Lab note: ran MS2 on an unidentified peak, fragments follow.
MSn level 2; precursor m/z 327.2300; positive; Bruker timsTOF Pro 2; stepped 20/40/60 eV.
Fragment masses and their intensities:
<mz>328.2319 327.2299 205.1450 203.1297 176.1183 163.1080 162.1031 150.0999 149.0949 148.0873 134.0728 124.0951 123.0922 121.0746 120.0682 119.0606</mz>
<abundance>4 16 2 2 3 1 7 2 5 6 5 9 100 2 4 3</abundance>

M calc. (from [M+H]+): 327.2300 - 1.0073 = 326.2227 Da
The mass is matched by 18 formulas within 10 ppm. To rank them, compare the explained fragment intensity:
C15H27FN6O -1.0 ppm, 87%
C18H26N6 +2.5 ppm, 85%
C15H30N6S -7.8 ppm, 84%
Tie-break: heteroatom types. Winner C18H26N6 (+2.5 ppm, RDBE 9); runner-up C15H27FN6O needs more element kinds.
MS2 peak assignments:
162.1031 C9H12N3+, loss of C9H15N3
149.0949 C8H11N3+, loss of C10H16N3
148.0873 C8H10N3+, loss of C10H17N3
134.0728 C7H8N3+, loss of C11H19N3
123.0922 C7H11N2+, loss of C11H16N4
120.0682 C7H8N2+, loss of C11H19N4
119.0606 C7H7N2+, loss of C11H20N4
Q: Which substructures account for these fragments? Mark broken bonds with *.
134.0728 *N(*)c1ccnc(C2CC2)n1
123.0922 *Cc1c(C)nn(C)c1C
120.0682 *c1ccnc(C2CC2)n1
119.0606 *c1ccnc(C2CC2)n1
What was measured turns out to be Cc1nn(C)c(C)c1CN1CCN(c2ccnc(C3CC3)n2)CC1, i.e. C18H26N6.
